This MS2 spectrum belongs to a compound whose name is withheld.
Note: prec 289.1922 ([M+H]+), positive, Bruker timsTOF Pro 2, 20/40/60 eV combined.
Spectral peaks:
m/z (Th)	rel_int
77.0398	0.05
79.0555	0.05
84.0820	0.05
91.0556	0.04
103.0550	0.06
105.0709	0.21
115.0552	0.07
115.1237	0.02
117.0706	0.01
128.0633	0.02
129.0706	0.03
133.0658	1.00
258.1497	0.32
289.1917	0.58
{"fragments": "258.1497 C16H20NO2+, 133.0658 C9H9O+, 105.0709 C8H9+", "neutral_losses": "CH5N (methylamine) to 258.1497", "formula": "C17H24N2O2", "rdbe": "7", "groups": "amide; secondary amine; benzene ring; pyrrolidine", "smiles": "CNCC1CCCN1C(=O)CC1OCCc2ccccc21"}
